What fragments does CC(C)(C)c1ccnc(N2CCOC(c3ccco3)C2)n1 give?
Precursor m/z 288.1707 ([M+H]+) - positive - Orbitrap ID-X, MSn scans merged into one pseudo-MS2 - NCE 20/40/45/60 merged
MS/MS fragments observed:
abundant [> 30 %]: 148.0868, 163.1103, 178.1338, 206.1288, 288.1709. less abundant [5–30 %]: 51.0229, 78.0337, 80.0494, 81.0572, 94.0650, 110.0963, 121.0760, 134.0712, 162.1025, 178.0978. low abundance [≤ 5 %]: 95.0729, 133.0634, 148.0506, 214.1340, 220.1446.
